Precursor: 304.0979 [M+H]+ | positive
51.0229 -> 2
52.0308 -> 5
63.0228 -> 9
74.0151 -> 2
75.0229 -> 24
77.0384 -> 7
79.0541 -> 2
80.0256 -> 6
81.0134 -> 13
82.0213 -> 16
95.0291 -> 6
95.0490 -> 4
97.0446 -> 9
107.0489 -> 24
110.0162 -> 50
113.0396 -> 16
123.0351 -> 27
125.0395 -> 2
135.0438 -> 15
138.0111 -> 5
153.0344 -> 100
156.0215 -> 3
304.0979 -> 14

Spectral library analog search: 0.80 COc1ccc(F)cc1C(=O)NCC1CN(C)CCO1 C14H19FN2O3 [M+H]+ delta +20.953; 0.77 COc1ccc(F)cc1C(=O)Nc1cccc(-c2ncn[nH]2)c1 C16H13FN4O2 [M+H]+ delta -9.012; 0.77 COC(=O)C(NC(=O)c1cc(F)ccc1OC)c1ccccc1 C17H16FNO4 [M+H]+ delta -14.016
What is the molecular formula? C16H14FNO4
Structural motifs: carboxylic acid; amide; methoxy; benzene ring; aryl fluoride
Structure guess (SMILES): COc1ccc(F)cc1C(=O)NCc1ccc(C(=O)O)cc1
MS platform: Orbitrap ID-X, MSn scans merged into one pseudo-MS2
Energy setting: NCE 20/30/40/60 merged
